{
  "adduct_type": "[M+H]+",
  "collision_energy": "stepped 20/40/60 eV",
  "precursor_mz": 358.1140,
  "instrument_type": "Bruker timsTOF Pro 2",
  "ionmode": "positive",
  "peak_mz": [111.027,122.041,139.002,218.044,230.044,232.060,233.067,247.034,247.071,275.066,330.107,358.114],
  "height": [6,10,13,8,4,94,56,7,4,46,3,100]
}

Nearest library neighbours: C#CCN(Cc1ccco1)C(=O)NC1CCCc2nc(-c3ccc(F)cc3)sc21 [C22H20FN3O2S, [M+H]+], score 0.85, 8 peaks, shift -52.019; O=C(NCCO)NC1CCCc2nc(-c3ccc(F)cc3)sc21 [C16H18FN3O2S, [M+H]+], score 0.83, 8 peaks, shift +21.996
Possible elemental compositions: C9H18ClF2N9S (+1.3 ppm), C17H16FN5OS (+2.1 ppm), C9H15ClF3N9O (+7.6 ppm), C14H26ClFNO2PS (-7.6 ppm); 90 CHNOPSFCl formulas within 10 ppm
Empirical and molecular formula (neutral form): C17H16FN5OS
Give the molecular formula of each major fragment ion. 275.066 C14H12FN2OS+; 233.067 C13H12FNS+; 232.060 C13H11FNS+
Report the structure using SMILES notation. Cc1n[nH]nc1C(=O)NC1CCCc2nc(-c3ccc(F)cc3)sc21
Annotated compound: N-[2-(4-fluorophenyl)-4,5,6,7-tetrahydro-1,3-benzothiazol-7-yl]-5-methyl-2H-1,2,3-triazole-4-carboxamide
